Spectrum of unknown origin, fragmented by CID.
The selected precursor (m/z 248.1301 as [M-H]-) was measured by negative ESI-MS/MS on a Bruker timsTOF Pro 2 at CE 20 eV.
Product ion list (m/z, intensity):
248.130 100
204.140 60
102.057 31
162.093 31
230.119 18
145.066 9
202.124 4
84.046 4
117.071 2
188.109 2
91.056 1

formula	C14H19NO3
smiles	O=C(O)CCCNC(=O)C(C)Cc1ccccc1
